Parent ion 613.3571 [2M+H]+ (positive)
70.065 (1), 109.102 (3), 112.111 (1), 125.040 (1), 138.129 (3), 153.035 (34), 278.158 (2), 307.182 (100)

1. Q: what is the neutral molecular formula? C17H23FN2O2
2. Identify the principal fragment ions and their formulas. 307.182 C17H24FN2O2+, 138.129 C9H16N+, 109.102 C8H13+
3. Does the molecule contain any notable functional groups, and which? amide; methoxy; secondary amine; benzene ring; piperidine; aryl fluoride
4. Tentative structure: COc1cc(C(=O)N2CCC3(CCNCC3)CC2)ccc1F
5. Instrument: Bruker timsTOF Pro 2
6. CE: 60 eV
7. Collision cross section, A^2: 266.7
